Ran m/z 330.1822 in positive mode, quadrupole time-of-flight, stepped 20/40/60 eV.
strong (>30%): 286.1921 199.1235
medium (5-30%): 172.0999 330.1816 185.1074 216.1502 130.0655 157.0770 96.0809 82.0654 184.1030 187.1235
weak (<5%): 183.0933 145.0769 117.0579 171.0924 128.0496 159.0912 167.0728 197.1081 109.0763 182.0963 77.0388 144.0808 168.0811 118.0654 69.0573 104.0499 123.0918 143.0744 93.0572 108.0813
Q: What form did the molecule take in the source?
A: [M+H]+
Q: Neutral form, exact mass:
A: 329.1739
Q: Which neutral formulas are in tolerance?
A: C11H23N9OS (+0.9 ppm), C18H23N3O3 (+3.0 ppm), C13H29FNO5P (-5.5 ppm), C14H29ClFNO4 (-6.0 ppm), C15H24F5NO (-8.8 ppm); 34 CHNOPSFCl formulas within 10 ppm
Q: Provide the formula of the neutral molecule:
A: C18H23N3O3
Q: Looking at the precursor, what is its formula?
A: C18H24N3O3+
Q: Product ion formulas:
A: 286.1921 C17H24N3O+; 199.1235 C13H15N2+; 172.0999 C11H12N2+
Q: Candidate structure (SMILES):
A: CC(C)c1nn(-c2ccccc2)cc1CNC(=O)C(C)(C)C(=O)O
Q: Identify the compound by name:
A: 2,2-dimethyl-2-({[1-phenyl-3-(propan-2-yl)-1H-pyrazol-4-yl]methyl}carbamoyl)acetic acid
